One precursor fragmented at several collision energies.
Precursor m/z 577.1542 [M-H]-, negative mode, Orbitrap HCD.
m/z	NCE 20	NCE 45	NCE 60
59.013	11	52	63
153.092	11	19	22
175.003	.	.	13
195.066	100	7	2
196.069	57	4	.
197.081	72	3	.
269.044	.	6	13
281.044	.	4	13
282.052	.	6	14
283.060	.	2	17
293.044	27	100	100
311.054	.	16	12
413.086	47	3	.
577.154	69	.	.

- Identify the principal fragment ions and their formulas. 413.086 C21H17O9-, 311.054 C17H11O6-, 293.044 C17H9O5-, 283.060 C16H11O5-, 282.052 C16H10O5-, 281.044 C16H9O5-, 269.044 C15H9O5-, 175.003 C9H3O4-
- Elemental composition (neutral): C27H30O14
- Superclass/class: Flavonoids / Flavonoid glycosides
- NP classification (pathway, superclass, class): Shikimates and Phenylpropanoids > Flavonoids > Flavones
- Connectivity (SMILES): CC1OC(OC2C(c3c(O)cc4oc(-c5ccc(O)cc5)cc(=O)c4c3O)OC(CO)C(O)C2O)C(O)C(O)C1O
- State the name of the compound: isovitexin 2''-O-rhamnoside
